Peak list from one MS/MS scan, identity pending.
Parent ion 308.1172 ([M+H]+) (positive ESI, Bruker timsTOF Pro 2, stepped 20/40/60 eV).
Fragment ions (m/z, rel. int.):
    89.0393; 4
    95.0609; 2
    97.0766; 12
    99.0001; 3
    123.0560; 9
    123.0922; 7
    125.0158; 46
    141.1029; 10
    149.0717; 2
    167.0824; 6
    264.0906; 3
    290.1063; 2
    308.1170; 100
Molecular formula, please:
C15H18ClN3O2
Please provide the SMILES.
Clc1ccccc1CNC(=O)c1c(C)nn(CCO)c1C
